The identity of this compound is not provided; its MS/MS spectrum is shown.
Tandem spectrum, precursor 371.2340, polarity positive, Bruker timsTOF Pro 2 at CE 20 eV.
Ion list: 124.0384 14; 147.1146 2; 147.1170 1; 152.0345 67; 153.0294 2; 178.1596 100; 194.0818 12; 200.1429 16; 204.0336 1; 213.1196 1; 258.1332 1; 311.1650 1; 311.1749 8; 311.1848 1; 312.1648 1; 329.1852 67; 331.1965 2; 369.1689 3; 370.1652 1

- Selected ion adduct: [M+H]+
- So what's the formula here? C22H30N2O3
- Elucidated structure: C(C)(C)Oc1ncccc1OCC(=O)Nc1c(C(C)C)cccc1C(C)C
- Compound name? N-[2,6-bis(propan-2-yl)phenyl]-2-{[2-(propan-2-yloxy)pyridin-3-yl]oxy}acetamide
